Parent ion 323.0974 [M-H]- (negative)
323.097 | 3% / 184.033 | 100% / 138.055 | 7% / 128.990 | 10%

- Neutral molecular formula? C16H18ClFN2O2
- SMILES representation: O=C(NC1C=CC(CO)C1)NC1CC1c1ccc(Cl)c(F)c1
- Which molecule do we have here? 3-[(1R,2S)-2-(4-chloro-3-fluorophenyl)cyclopropyl]-1-[(1S,4R)-4-(hydroxymethyl)cyclopent-2-en-1-yl]urea
- Instrument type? Bruker timsTOF Pro 2
- Which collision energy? 20 eV
- CCS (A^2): 181.4
